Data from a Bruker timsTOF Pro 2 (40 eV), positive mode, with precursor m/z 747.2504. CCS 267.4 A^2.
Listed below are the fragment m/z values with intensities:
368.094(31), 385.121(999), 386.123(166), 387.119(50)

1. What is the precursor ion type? [2M+Na]+
2. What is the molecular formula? C18H22N2O4S
